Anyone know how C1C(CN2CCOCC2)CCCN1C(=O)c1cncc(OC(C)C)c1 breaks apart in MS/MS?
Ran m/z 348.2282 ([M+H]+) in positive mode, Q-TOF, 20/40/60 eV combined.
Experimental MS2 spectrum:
Peak: 94.029, Intensity: 20 [C5H4NO+]
Peak: 100.076, Intensity: 6 [C5H10NO+]
Peak: 122.024, Intensity: 29 [C6H4NO2+]
Peak: 164.071, Intensity: 18 [C9H10NO2+]
Peak: 219.114, Intensity: 10 [C12H15N2O2+]
Peak: 261.161, Intensity: 5 [C15H21N2O2+]
Peak: 306.183, Intensity: 7 [C16H24N3O3+]
Peak: 348.230, Intensity: 100 [C19H30N3O3+]
